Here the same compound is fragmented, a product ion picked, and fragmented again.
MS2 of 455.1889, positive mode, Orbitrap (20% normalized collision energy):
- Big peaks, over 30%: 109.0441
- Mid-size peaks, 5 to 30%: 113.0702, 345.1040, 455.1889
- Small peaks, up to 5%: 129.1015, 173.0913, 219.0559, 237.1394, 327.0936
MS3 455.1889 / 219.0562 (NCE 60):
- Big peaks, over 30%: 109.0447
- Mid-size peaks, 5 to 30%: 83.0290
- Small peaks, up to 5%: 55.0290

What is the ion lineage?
C24H25F2N4O3+, minus C13H17FN2O gives C11H8FN2O2+
1. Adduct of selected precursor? [M+H]+
2. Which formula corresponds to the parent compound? C24H24F2N4O3
3. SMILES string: CC(=O)N1CCN(C(=O)c2cn(Cc3ccc(F)cc3)nc2OCc2ccc(F)cc2)CC1
